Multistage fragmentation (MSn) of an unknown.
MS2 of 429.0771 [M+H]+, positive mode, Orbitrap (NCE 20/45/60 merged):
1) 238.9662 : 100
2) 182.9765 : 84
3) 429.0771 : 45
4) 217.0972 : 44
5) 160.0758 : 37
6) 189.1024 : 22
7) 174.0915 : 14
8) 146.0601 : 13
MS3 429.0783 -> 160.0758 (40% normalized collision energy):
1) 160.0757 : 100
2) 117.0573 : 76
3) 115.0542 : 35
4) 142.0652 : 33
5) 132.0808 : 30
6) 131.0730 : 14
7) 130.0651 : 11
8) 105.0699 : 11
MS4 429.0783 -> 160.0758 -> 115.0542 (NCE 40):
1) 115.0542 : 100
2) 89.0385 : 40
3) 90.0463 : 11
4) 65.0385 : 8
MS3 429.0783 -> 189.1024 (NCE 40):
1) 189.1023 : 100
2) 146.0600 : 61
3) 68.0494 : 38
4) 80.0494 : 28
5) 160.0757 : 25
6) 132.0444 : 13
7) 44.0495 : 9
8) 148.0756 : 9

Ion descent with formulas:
C22H19Cl2N2O3+ -(C12H9Cl2NO2)-> C10H10NO+ -(CH3NO)-> C9H7+
C22H19Cl2N2O3+ -(C11H6Cl2O2)-> C11H13N2O+
- Which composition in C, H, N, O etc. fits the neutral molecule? C22H18Cl2N2O3
- Propose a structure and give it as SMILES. c1cc(C(=O)N2CC3CC(C2)c2cccc(=O)n2C3)oc1-c1c(Cl)cccc1Cl
